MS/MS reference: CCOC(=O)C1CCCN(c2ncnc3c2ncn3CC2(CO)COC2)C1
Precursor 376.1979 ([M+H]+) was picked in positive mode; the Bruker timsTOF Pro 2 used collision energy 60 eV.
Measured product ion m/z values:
large [above 30% of base peak]: 272.1512 [C14H18N5O+]	300.1468 [C15H18N5O2+]	348.1680 [C16H22N5O4+]. medium [5-30%]: 137.0461	148.0636 [C6H6N5+]	174.0782 [C8H8N5+]	202.1097 [C10H12N5+]	230.1041 [C11H12N5O+]	244.1204 [C12H14N5O+]	248.1157 [C11H14N5O2+]	316.1418 [C15H18N5O3+]. small [below 5%]: 188.0934 [C9H10N5+]	200.0937 [C10H10N5+]	214.1096 [C11H12N5+]	216.1249 [C11H14N5+]	218.1068	260.1149 [C12H14N5O2+].
Collision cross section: 188.6
